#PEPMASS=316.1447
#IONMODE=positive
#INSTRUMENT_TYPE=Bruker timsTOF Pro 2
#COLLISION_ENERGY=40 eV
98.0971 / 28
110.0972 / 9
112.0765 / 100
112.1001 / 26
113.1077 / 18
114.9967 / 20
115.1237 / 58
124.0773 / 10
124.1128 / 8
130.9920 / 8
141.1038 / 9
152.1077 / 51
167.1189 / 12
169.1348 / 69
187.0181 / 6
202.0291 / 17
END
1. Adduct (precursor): [M+H]+
2. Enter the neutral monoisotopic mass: 315.1365
3. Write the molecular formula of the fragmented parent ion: C12H22N5O3S+
4. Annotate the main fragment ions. 169.1348 C9H17N2O+; 152.1077 C9H14NO+; 115.1237 C6H15N2+; 112.0765 C6H10NO+; 98.0971 C6H12N+
5. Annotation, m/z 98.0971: C6H12N+
6. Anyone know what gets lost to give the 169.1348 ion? C3H5N3O2S
7. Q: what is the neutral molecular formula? C12H21N5O3S
8. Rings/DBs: 5
9. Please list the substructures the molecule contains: amide, secondary amine, sulfonamide, piperazine, pyrazole
10. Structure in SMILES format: N1C(C)CN(C(=O)CCn2cc(S(N)(=O)=O)cn2)CC1C
